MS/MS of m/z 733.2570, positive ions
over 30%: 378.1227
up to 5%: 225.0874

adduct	[2M+Na]+
neutral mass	355.1332
formula	C19H18FN3O3
fragments	378.1227 C19H18FN3NaO3+
instrument	Bruker timsTOF Pro 2
collision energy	40 eV
ccs	269.4
